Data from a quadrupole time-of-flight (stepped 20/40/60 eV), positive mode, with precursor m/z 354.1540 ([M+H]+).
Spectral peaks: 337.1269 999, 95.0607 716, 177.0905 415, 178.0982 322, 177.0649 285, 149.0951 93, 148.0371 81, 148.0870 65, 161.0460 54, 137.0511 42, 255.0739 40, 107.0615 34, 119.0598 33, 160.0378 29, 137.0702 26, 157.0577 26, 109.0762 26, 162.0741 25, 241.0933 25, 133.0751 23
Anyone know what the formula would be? C16H18F3N5O
Structure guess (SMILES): Cn1cc(C2NC(=O)CCC2NCc2ncccc2C(F)(F)F)cn1
